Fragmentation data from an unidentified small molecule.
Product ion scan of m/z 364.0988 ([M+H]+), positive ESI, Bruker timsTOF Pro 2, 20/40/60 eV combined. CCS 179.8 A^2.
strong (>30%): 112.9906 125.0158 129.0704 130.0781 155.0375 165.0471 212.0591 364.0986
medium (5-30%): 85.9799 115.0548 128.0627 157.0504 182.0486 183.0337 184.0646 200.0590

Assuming [M+H]+, subtracting the adduct gives 364.0988 - 1.0073 = 363.0915 Da for the neutral.
10 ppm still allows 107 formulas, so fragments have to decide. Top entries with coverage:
C12H16F2N5O4P +2.0 ppm, 100%
C15H22ClNO5S +2.2 ppm, 100%
C14H22NO6PS +2.7 ppm, 100%
C18H19Cl2N3O +2.8 ppm, 99%
Parsimony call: C18H19Cl2N3O (+2.8 ppm, RDBE 10) beats C12H16F2N5O4P, which covers the fragments equally but needs more heteroatom kinds.
Which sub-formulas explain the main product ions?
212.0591 C9H11ClN3O+, loss of C9H9Cl
165.0471 C10H10Cl+, loss of C8H10ClN3O
155.0375 C7H8ClN2+, loss of C11H12ClNO
130.0781 C10H10+, loss of C8H10Cl2N3O
129.0704 C10H9+, loss of C8H11Cl2N3O
125.0158 C7H6Cl+, loss of C11H14ClN3O; chlorobenzyl
112.9906 C4H2ClN2+, loss of C14H18ClNO
Fragmentation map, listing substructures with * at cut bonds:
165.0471 *CC(C*)Cc1ccccc1Cl
155.0375 *c1nc(C(C)C)ncc1Cl
125.0158 *Cc1ccccc1Cl
112.9906 *c1ncc(Cl)c(*)n1
Thus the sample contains 5-chloro-4-{3-[(2-chlorophenyl)methyl]azetidine-1-carbonyl}-2-(propan-2-yl)pyrimidine (C18H19Cl2N3O), drawn as CC(C)c1ncc(Cl)c(C(=O)N2CC(Cc3ccccc3Cl)C2)n1.
